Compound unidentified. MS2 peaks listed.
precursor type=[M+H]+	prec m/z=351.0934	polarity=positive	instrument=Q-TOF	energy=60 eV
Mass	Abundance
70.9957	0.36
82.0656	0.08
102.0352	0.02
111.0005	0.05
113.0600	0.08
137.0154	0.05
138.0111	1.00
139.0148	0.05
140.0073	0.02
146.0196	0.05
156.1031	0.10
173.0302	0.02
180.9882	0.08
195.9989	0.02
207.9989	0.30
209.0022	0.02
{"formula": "C17H19ClN2O2S", "smiles": "COC(=O)C1CCN(Cc2csc(-c3ccc(Cl)cc3)n2)CC1"}
